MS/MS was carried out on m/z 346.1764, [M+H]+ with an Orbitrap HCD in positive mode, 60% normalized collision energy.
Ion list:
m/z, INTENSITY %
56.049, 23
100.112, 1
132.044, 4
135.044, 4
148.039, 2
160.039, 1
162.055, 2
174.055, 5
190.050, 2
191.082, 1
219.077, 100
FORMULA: C18H23N3O4
GROUPS: amide; urea; benzene ring; piperidine
SMILES: CC1CCN(C(=O)CN2CCN(c3ccc4c(c3)OCO4)C2=O)CC1
